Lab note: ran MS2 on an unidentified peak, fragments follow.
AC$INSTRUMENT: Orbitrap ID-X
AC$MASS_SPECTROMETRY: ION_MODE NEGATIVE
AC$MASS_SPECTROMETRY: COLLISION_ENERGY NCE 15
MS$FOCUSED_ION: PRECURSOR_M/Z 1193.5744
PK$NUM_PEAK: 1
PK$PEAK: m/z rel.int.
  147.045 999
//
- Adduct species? [M+HCOO]-
- Formula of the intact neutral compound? C59H88O22
- Ontology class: Lipids and lipid-like molecules > Steroids and steroid derivatives > Steroidal glycosides
- SMILES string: COC1CC(OC2CCC3(C)C(=CCC4C3C(OC(C)=O)C(OC(=O)C=Cc3ccccc3)C3(C)C(C(C)O)CCC43O)C2)OC(C)C1OC1CC(OC)C(OC2OC(C)C(OC3OC(CO)C(O)C(O)C3O)C(OC)C2O)C(C)O1
